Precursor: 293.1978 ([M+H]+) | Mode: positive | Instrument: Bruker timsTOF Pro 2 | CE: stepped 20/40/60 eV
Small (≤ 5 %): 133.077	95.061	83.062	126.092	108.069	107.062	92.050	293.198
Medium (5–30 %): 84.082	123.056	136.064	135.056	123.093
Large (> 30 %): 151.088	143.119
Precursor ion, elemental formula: C15H25N4O2+. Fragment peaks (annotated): 151.088 C8H11N2O+, 143.119 C7H15N2O+, 84.082 C5H10N+. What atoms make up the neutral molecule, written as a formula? C15H24N4O2. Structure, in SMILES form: CC(=O)NC1CCCN(C(=O)c2c(C)n[nH]c2C(C)C)C1.
